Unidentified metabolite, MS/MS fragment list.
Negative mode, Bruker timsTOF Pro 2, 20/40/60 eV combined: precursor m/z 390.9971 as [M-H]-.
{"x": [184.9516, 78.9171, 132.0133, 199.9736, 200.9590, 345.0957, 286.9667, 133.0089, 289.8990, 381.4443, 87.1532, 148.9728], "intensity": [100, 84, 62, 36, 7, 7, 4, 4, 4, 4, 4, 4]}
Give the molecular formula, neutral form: C13H17BrN2O5S. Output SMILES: C1C(NC(=O)Nc2ccc(OC)cc2Br)C(OC)CS1(=O)=O.
